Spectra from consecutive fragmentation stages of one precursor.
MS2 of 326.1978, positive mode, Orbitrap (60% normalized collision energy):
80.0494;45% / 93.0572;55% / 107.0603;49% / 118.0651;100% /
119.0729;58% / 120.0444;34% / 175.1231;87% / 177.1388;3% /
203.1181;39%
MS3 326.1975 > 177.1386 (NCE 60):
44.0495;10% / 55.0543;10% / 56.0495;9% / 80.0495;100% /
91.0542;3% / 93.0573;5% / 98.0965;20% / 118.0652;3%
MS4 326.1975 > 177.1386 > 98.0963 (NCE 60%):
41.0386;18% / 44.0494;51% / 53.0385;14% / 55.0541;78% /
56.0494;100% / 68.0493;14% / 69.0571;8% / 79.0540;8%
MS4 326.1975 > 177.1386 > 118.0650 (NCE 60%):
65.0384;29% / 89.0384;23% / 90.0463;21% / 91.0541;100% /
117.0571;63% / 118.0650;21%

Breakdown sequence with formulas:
C18H24N5O+ -(C7H7N3O)-> C11H17N2+ -(C5H5N)-> C6H12N+
C18H24N5O+ -(C7H7N3O)-> C11H17N2+ -(C3H9N)-> C8H8N+
ADDUCT	[M+H]+
FORMULA	C18H23N5O
SMILES	Cc1nccc(CNC(=O)N2CCCCCC2c2ccncc2)n1
